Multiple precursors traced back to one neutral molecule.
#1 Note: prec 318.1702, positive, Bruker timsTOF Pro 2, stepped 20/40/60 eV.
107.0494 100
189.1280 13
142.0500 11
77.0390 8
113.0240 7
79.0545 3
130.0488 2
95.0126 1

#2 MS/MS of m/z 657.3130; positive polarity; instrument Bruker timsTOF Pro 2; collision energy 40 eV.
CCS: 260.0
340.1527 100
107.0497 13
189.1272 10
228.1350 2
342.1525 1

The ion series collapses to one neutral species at 317.1629 from 318.1702 as [M+H]+; 317.1619 from 657.3130 as [2M+Na]+.
- From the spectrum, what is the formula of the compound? C18H23NO4
- Which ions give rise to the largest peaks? from the [2M+Na]+ precursor, 340.1527 C18H23NNaO4+, 189.1272 C13H17O+, 107.0497 C7H7O+
- Proposed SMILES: O=C(O)C1(C(=O)NCc2ccc(OC3CCCCC3)cc2)CC1
